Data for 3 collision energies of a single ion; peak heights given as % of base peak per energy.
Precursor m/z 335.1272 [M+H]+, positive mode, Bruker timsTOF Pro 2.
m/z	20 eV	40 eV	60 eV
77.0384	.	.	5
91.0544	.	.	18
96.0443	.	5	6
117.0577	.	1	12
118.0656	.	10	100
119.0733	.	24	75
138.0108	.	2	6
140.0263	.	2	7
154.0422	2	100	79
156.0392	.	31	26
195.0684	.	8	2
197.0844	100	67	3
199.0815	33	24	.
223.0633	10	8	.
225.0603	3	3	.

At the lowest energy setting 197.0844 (C10H14ClN2+) is the base peak; at the highest, 118.0656 (C8H8N+) is.
FRAGMENTS	197.0844 C10H14ClN2+; 154.0422 C8H9ClN+; 119.0733 C8H9N+; 118.0656 C8H8N+; 117.0577 C8H7N+
FORMULA	C16H19ClN4O2
SMILES	Cc1cc(CNC(=O)N2CCN(c3ccccc3Cl)CC2)on1
NAME	4-(2-chlorophenyl)-N-[(3-methyl-1,2-oxazol-5-yl)methyl]piperazine-1-carboxamide
